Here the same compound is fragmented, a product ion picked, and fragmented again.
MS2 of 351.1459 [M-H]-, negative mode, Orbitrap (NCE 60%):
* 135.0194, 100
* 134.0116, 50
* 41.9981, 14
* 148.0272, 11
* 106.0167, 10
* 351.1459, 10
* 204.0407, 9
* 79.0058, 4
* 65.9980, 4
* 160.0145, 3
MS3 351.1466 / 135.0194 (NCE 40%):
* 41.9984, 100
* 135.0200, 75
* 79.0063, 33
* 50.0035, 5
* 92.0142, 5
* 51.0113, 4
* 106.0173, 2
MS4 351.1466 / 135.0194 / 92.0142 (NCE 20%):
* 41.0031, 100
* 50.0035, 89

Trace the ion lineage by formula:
C19H19N4O3-, minus C13H16N2O gives C6H3N2O2-, minus CHNO gives C5H2NO-
Which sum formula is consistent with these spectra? C19H20N4O3
Translate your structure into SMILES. o1c(=O)[nH]c2nc(C(=O)N3CCN(c4cccc(C)c4C)CC3)ccc12
